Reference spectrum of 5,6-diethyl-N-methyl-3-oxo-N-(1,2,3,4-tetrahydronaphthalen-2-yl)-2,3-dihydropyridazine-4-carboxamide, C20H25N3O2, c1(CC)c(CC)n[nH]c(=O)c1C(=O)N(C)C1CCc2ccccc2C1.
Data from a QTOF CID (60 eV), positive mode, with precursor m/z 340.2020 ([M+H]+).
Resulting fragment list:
  91.054 1.00 C7H7+
  131.086 0.42 C10H11+
  116.062 0.22 C9H8+
  129.070 0.15 C10H9+
  115.055 0.11 C9H7+
  179.082 0.10 C9H11N2O2+
  77.039 0.08 C6H5+
Collision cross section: 180.2
